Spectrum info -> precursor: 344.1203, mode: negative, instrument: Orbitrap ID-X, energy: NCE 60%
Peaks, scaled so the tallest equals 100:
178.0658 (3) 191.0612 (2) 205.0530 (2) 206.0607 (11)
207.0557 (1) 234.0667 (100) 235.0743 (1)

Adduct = [M-H]-
Neutral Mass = 345.1277
Precursor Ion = C21H15FN3O-
Fragments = 234.0667 C14H8N3O-
Formula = C21H16FN3O
Rdbe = 15
Groups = benzene ring, pyridine, pyrazole, aryl fluoride
Smiles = c1(COc2cccc(-c3[nH]ncc3-c3ccncc3)c2)ccc(F)cc1
Name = LolCDE-IN-1
